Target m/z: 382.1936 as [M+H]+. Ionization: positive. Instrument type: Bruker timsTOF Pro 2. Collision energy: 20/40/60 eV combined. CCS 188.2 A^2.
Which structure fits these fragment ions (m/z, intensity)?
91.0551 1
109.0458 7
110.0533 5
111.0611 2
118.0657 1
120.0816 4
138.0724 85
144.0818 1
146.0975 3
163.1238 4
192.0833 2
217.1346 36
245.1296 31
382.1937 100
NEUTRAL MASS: 381.1853
PRECURSOR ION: C22H25FN3O2+
FRAGMENTS: 245.1296 C14H17N2O2+; 138.0724 C8H9FN+; 109.0458 C7H6F+
DIAGNOSTIC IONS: 109.0458 = fluorobenzyl
FORMULA: C22H24FN3O2
RDBE: 12
GROUPS: amide; lactam; benzene ring; pyridine; piperidine; aryl fluoride
SMILES: Cc1cc(N2CC(C(=O)N3CCC(c4ccncc4)CC3)CC2=O)ccc1F
